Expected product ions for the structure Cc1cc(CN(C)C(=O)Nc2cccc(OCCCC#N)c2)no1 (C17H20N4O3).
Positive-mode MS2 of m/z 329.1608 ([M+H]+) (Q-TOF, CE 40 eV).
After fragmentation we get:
84.0456,0.15
96.0454,0.36
127.0873,1.00
153.0667,0.14
Collision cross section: 176.8
